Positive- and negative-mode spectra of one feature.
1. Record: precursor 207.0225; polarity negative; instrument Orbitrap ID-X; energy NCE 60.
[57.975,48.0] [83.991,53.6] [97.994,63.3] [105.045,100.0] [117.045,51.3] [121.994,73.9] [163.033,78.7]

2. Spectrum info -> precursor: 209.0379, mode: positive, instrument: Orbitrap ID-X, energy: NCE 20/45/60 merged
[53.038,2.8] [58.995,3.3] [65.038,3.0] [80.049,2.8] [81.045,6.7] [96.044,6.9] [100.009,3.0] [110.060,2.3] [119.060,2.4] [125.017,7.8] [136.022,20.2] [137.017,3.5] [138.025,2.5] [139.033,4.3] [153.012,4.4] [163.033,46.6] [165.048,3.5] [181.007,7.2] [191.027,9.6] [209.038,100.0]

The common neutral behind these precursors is 208.0298 from 207.0225 as [M-H]-, 208.0306 from 209.0379 as [M+H]+.
Q: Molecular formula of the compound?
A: C9H8N2O2S
Q: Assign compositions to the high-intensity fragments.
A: from the [M-H]- precursor, 163.033 C8H7N2S-; 121.994 C5H2N2S-
Q: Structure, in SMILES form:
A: O=C(O)c1c(C2CC2)nc2sccn12
Q: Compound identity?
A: 6-cyclopropylimidazo[2,1-b][1,3]thiazole-5-carboxylic acid
